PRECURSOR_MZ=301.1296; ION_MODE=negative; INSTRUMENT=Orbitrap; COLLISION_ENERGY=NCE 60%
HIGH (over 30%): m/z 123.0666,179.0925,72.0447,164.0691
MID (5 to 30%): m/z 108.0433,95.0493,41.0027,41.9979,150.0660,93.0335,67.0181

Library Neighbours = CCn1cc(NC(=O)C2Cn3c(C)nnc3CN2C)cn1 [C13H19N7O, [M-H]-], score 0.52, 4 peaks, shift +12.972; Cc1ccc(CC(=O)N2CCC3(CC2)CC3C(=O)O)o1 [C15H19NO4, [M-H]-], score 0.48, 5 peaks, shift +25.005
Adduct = [M-H]-
Formula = C15H18N4O3
Fragments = 179.0925 C8H11N4O-, 164.0691 C7H8N4O-, 123.0666 C5H7N4-, 108.0433 C4H4N4-, 95.0493 C6H7O-, 72.0447 C3H6NO-, 41.9979 CNO-, 41.0027 C2HO-
Groups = amide, lactam, furan, pyrazole
Smiles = CC1Cc2c(NC(=O)c3cc(C)oc3C)nn(C)c2NC1=O
